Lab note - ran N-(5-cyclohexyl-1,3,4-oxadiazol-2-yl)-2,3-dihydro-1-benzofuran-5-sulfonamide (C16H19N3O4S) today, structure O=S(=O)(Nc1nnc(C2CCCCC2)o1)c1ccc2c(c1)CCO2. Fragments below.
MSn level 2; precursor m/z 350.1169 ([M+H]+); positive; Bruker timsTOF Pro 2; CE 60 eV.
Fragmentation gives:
77.0392 | 32 / 79.0550 | 23 / 91.0551 | 955 / 107.0499 | 96 / 119.0499 | 1000 / 135.0447 | 345 / 147.0559 | 32
Collision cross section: 185.2
